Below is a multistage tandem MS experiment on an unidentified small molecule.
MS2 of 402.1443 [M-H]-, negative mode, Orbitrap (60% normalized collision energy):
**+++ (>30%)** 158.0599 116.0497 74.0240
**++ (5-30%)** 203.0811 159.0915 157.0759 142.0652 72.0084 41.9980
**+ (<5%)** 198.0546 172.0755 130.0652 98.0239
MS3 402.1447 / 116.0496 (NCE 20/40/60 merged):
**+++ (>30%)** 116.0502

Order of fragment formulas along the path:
C23H20N3O4-, minus C15H14N2O4 gives C8H6N-
1. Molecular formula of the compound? C23H21N3O4
2. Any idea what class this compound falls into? Organic acids and derivatives > Carboxylic acids and derivatives
3. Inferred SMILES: c1ccc2c(C)cc(=O)n(CC(=O)NC(Cc3c[nH]c4ccccc34)C(=O)O)c2c1
